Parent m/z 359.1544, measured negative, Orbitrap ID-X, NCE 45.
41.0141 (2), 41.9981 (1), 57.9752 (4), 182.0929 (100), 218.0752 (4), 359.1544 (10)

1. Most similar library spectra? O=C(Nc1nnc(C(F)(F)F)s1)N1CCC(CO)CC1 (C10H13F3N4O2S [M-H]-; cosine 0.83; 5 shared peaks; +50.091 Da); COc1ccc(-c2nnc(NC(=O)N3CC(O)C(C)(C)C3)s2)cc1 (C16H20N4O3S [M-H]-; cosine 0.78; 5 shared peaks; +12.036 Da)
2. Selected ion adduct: [M-H]-
3. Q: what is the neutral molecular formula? C18H24N4O2S
4. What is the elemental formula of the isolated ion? C18H23N4O2S-
5. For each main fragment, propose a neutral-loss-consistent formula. 218.0752 C11H12N3S-
6. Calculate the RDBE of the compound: 9
7. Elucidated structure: N(C(=O)N1CCCC(CO)C1)c1nnc(C(C)(C)c2ccccc2)s1
